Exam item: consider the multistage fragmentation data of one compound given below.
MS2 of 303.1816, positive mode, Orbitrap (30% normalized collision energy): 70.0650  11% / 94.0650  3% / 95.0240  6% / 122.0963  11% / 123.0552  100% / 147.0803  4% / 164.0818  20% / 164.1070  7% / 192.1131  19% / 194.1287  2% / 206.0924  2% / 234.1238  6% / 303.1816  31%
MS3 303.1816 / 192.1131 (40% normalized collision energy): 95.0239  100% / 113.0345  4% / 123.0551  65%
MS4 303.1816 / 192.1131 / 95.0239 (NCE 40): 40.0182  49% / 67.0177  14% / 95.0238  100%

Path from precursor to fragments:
C16H23N4O2+, minus C6H9NO gives C10H14N3O+, minus C6H11N gives C4H3N2O+
Question: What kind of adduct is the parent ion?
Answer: [M+H]+
Question: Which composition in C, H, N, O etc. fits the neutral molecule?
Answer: C16H22N4O2
Question: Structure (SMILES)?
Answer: CCc1onc(C)c1C1CCCN1C(=O)c1ccnn1CC
Question: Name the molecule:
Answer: 5-ETHYL-4-[1-(1-ETHYL-1H-PYRAZOLE-5-CARBONYL)PYRROLIDIN-2-YL]-3-METHYL-1,2-OXAZOLE
